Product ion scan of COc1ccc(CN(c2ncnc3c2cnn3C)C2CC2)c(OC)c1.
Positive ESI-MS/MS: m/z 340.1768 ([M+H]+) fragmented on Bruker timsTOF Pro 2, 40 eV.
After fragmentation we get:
151.076=1000 | 121.066=599 | 91.055=85 | 77.040=30 | 202.110=26
CCS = 178.7
